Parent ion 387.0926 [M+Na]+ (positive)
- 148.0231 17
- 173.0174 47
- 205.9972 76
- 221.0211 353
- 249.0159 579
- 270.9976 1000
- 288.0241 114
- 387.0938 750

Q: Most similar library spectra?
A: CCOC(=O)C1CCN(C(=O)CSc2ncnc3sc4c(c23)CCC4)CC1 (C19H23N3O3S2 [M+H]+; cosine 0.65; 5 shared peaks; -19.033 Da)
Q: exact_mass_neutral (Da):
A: 364.1028
Q: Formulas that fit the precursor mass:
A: C16H20N4O2S2 (+1.7 ppm), C17H21N2O3PS (+6.4 ppm), C9H25N4O5PS2 (+8.2 ppm), C10H25N2O8PS (-9.7 ppm); 130 CHNOPSFCl formulas within 10 ppm
Q: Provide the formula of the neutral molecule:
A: C16H20N4O2S2
Q: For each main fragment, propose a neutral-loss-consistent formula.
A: 288.0241 C11H11N3NaOS2+, 270.9976 C11H8N2NaOS2+, 249.0159 C11H9N2OS2+, 221.0211 C10H9N2S2+
Q: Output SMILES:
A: CC(C)(C)NC(=O)NC(=O)CSc1ncnc2sc3c(c12)CCC3
Q: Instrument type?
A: Bruker timsTOF Pro 2
Q: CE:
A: 20/40/60 eV combined
Q: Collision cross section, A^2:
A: 199.0
